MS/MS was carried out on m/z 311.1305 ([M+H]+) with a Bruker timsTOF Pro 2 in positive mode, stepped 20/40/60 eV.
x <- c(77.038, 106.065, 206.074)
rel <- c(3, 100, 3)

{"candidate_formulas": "C17H15FN4O (+0.8 ppm), C20H14N4 (+4.4 ppm), C17H18N4S (-6.4 ppm); 37 CHNOPSFCl formulas within 10 ppm", "formula": "C17H15FN4O", "fragments": "206.074 C10H9FN3O+; 106.065 C7H8N+; 77.038 C6H5+", "smiles": "O=C(Nc1ccn(CCc2ccncc2)n1)c1ccc(F)cc1"}
